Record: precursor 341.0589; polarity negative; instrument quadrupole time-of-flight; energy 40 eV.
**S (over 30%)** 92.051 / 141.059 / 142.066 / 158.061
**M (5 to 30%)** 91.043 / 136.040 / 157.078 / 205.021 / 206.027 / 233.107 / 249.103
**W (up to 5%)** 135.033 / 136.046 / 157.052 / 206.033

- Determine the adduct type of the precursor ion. [M-H]-
- Exact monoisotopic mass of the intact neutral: 342.0674
- What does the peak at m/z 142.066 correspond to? C10H8N-
- What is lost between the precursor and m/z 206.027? C7H5NO2
- Molecular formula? C17H14N2O4S
- Write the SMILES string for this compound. Cc1cc(S(=O)(=O)Nc2cccc(C(=O)O)c2)c2ncccc2c1
